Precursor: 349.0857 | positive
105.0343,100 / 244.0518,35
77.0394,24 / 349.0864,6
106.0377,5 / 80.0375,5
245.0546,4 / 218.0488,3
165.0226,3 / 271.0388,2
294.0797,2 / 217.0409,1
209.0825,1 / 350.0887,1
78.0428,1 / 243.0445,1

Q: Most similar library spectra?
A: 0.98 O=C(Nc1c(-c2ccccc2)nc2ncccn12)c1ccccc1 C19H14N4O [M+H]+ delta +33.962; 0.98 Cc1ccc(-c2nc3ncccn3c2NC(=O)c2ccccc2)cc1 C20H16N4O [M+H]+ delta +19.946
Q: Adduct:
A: [M+H]+
Q: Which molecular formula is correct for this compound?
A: C19H13ClN4O
Q: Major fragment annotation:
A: 105.0343 C7H5O+; 77.0394 C6H5+
Q: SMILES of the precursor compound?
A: O=C(Nc1c(-c2ccc(Cl)cc2)nc2ncccn12)c1ccccc1
Q: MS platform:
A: Bruker timsTOF Pro 2
Q: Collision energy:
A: 40 eV
Q: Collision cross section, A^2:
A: 183.3
